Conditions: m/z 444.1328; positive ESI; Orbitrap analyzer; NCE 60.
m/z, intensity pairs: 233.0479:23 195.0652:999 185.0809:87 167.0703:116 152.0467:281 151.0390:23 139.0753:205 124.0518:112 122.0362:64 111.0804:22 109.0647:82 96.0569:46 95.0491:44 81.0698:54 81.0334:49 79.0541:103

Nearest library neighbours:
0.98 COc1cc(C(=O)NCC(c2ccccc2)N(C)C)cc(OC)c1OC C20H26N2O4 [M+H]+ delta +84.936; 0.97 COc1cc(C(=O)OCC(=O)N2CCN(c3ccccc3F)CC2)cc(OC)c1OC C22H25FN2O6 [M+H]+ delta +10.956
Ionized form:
[M+H]+
Neutral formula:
C22H22ClN3O5
Calculate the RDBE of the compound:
13
Connectivity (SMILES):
O(C)c1cc(C(=O)NCCn2nc(-c3ccc(Cl)cc3)ccc2=O)cc(OC)c1OC
